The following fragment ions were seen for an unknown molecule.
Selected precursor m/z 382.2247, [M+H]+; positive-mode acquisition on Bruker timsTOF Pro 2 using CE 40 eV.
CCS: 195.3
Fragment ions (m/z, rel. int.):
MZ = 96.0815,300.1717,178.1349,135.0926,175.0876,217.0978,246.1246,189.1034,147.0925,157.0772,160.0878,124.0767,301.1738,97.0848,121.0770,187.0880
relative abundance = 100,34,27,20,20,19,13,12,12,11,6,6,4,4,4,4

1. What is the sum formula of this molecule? C21H27N5O2
2. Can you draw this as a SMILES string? N1(C(=O)CN2CCC(n3cc(C)cn3)CC2)c2ccccc2NC(=O)CC1C
